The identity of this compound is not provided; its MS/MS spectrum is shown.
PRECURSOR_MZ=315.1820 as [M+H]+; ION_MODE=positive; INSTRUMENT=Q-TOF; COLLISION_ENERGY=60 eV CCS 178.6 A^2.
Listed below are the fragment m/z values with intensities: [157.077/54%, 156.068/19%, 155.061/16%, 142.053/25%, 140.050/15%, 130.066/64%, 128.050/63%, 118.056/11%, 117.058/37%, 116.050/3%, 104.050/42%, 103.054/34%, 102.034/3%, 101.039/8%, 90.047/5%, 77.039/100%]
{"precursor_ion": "C17H23N4O2+", "diagnostic_ions": "77.039 = phenyl", "formula": "C17H22N4O2", "groups": "amide; methoxy; tertiary amine; benzene ring; pyrrolidine; pyrazole", "smiles": "c1cccc(-n2cc(CN3CCCC3(COC)C(N)=O)cn2)c1"}
